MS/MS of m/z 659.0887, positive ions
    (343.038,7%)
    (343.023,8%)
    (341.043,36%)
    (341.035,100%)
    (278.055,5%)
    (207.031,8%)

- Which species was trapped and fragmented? [2M+Na]+
- Which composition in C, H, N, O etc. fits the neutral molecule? C12H12F2N2O4S
- Which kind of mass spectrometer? Bruker timsTOF Pro 2
- Energy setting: 20/40 eV combined
